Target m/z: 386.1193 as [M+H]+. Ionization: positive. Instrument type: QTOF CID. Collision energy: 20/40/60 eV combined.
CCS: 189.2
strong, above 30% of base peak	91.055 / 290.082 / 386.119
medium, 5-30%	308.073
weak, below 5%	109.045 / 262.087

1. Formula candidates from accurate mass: C24H16FNO3 (+1.6 ppm), C19H20ClN5S (-2.0 ppm), C19H25ClFNS2 (+5.0 ppm), C10H20ClF4N5O4 (-5.1 ppm); 129 CHNOPSFCl formulas within 10 ppm
2. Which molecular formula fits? C24H16FNO3
3. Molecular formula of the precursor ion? C24H17FNO3+
4. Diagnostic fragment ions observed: 109.045 = fluorobenzyl; 91.055 = benzyl/tropylium
5. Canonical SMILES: c1(C2c3c(oc4ccccc4c3=O)C(=O)N2Cc2ccccc2)ccc(F)cc1
